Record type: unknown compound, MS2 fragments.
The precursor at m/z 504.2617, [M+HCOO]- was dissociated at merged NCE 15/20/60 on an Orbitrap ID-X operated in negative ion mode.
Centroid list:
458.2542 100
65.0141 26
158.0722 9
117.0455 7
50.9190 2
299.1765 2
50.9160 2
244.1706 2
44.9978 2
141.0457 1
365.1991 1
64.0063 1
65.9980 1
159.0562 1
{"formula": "C27H33N5O2", "smiles": "c1cc(CNC(=O)c2cnn(-c3ccccc3)c2N)ccc1C(=O)NCCCC1CCCCC1"}
